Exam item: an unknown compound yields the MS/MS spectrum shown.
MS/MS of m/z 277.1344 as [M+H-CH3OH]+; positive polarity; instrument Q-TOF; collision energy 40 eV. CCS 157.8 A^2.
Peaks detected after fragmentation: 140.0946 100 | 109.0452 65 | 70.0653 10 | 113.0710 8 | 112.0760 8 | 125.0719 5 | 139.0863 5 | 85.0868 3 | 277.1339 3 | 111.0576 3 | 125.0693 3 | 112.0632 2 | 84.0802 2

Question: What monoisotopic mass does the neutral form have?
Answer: 308.1536
Question: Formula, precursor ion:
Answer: C15H18FN2O2+
Question: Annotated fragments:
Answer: 140.0946 C7H12N2O+; 139.0863 C7H11N2O+; 113.0710 C5H9N2O+; 112.0760 C6H10NO+; 109.0452 C7H6F+; 85.0868 C5H11N+; 70.0653 C4H8N+
Question: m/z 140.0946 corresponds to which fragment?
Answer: C7H12N2O+
Question: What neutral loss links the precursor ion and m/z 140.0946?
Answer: C8H6FO
Question: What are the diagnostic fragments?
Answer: 109.0452 = fluorobenzyl
Question: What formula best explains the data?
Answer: C16H21FN2O3
Question: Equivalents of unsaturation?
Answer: 7
Question: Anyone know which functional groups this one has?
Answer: amide; lactam; methoxy; benzene ring; aryl fluoride
Question: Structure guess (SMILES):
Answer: O=C(Cc1ccc(F)cc1)N1CCCN(CCOC)C(=O)C1
Question: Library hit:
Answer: 4-[2-(4-fluorophenyl)acetyl]-1-(2-methoxyethyl)-1,4-diazepan-2-one
